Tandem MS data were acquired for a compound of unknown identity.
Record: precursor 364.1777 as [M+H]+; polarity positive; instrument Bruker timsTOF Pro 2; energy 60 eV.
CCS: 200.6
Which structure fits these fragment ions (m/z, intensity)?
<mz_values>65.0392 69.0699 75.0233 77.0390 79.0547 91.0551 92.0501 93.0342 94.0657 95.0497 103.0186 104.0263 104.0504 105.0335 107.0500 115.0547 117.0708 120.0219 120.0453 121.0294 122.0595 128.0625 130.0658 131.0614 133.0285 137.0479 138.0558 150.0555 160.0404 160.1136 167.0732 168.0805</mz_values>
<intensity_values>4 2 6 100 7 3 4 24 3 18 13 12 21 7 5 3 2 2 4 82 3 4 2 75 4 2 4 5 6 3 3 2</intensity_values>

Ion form [M+H]+; neutral M computed as 364.1777 - 1.0073 = 363.1704.
57 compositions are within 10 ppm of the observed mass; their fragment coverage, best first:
C17H22FN5O3 -0.7 ppm, 100%
C18H26N3O3P -2.1 ppm, 100%
C20H21N5O2 +2.5 ppm, 100%
Rather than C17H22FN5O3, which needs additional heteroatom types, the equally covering C20H21N5O2 is selected (+2.5 ppm, RDBE 13).
Given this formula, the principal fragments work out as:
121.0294 C7H5O2+, loss of C13H17N5
105.0335 C7H5O+, loss of C13H17N5O; benzoyl
104.0504 C7H6N+, loss of C13H16N4O2
103.0186 C7H3O+, loss of C13H19N5O
95.0497 C6H7O+, loss of C14H15N5O
93.0342 C6H5O+, loss of C14H17N5O
79.0547 C6H7+, loss of C14H15N5O2
77.0390 C6H5+, loss of C14H17N5O2; phenyl
75.0233 C6H3+, loss of C14H19N5O2
Result: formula C20H21N5O2, SMILES O=C(NC1CCCC1)c1ccc(OCc2nnnn2-c2ccccc2)cc1
